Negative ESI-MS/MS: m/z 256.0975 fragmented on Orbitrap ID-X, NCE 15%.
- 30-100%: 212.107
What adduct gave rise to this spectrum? [M-H]-
State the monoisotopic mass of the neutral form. 257.1052
Formula: C15H15NO3
Major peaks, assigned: 212.107 C14H14NO-
What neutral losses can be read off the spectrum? CO2 (carbon dioxide) to 212.107
Detected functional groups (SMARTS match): carboxylic acid, amide, benzene ring
Candidate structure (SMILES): O=C(O)C1CN(C(=O)C2CC23CC3)c2ccccc21
Putative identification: 1-{spiro[2.2]pentane-1-carbonyl}-2,3-dihydro-1H-indole-3-carboxylic acid
